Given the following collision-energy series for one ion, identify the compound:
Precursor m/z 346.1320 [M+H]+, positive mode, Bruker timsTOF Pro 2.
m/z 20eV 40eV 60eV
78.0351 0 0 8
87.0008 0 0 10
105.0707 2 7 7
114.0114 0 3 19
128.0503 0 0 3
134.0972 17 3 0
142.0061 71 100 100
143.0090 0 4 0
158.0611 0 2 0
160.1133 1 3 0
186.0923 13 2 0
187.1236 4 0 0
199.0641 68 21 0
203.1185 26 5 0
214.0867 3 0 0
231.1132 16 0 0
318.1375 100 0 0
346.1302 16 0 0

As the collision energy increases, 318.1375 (C17H21ClN3O+) gives way to 142.0061 (C6H5ClNO+) as the dominant ion.
Formula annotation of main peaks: 318.1375 C17H21ClN3O+; 231.1132 C13H15N2O2+; 203.1185 C12H15N2O+; 199.0641 C9H12ClN2O+; 186.0923 C12H12NO+; 142.0061 C6H5ClNO+; 134.0972 C9H12N+; 114.0114 C5H5ClN+. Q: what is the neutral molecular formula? C18H20ClN3O2. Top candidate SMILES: Cn1cc(Cl)cc1C(=O)N1CCCNC(=O)C1Cc1ccccc1. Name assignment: 3-benzyl-4-(4-chloro-1-methyl-1H-pyrrole-2-carbonyl)-1,4-diazepan-2-one.
